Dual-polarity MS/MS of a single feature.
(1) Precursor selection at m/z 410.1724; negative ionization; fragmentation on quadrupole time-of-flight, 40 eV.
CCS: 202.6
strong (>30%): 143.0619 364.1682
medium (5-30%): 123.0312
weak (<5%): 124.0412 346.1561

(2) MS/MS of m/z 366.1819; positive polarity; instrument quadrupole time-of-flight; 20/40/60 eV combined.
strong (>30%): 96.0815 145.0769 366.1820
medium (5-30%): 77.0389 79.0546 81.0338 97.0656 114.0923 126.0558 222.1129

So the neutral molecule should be 365.1742 from 410.1724 as [M+HCOO]-; 365.1746 from 366.1819 as [M+H]+.
FORMULA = C21H23N3O3
FRAGMENTS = from the [M+HCOO]- precursor, 364.1682 C21H22N3O3-, 143.0619 C9H7N2-, 124.0412 C6H6NO2-
SMILES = C1C(Cn2ccnc2-c2ccccc2)CC(NC(=O)Cc2ccoc2)C1O
